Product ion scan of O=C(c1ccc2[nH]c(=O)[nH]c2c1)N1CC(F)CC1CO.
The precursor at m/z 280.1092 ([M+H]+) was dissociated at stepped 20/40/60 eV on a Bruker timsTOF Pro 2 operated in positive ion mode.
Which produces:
[161.0349,999] C8H5N2O2+
[133.0400,426] C7H5N2O+
[105.0452,240] C6H5N2+
[102.0716,151] C5H9FN+
[78.0334,32] C5H4N+
CCS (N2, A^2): 235.2
